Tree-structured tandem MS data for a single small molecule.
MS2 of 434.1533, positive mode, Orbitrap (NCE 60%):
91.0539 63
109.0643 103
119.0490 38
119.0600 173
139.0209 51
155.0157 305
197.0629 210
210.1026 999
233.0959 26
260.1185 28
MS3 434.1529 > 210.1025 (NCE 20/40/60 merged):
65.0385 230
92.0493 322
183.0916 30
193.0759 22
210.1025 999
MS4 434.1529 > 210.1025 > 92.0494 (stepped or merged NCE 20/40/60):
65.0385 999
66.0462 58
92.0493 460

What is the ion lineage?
C24H24N3O3S+ -(C11H12O3S)-> C13H12N3+ -(C7H6N2)-> C6H6N+
Note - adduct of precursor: [M+H]+. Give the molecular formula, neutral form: C24H23N3O3S. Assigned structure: S(=O)(=O)(CCCC(=O)Nc1ccccc1-c1nc2ccccc2[nH]1)c1ccc(C)cc1.
